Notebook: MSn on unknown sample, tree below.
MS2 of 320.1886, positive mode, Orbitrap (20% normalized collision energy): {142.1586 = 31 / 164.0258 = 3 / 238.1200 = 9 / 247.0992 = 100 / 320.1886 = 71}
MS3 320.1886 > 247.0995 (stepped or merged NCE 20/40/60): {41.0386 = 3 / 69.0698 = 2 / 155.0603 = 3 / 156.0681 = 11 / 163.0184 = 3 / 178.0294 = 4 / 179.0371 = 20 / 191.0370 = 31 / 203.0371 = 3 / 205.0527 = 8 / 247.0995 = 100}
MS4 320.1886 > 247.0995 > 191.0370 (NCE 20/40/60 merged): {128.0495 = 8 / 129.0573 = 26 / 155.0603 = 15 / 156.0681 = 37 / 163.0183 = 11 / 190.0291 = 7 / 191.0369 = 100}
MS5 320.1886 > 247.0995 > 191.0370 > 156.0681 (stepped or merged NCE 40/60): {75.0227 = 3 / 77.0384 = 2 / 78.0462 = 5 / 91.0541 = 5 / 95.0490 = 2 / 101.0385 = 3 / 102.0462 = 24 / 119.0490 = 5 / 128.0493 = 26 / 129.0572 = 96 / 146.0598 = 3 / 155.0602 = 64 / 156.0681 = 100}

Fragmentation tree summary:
C18H27ClN3+ -(C4H11N)-> C14H16ClN2+ -(C4H8)-> C10H8ClN2+ -(Cl)-> C10H8N2+
Note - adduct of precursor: [M+H]+. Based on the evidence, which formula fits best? C18H26ClN3. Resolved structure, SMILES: CCN(CC)CCCC(C)Nc1ccnc2cc(Cl)ccc12. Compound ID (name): Chloroquine.
